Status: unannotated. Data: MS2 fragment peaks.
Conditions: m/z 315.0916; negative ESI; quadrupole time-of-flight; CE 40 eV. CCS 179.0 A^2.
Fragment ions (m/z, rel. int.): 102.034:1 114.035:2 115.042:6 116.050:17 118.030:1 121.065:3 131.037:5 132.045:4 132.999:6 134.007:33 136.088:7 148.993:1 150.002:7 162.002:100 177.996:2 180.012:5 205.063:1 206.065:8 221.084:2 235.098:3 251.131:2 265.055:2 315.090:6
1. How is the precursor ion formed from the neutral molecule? [M-H]-
2. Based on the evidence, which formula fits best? C15H16N4O2S
3. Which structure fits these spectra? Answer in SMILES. Cc1ccc(C#N)cc1S(=O)(=O)Nc1cccnc1N(C)C
4. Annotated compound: 5-cyano-N-[2-(dimethylamino)pyridin-3-yl]-2-methylbenzene-1-sulfonamide
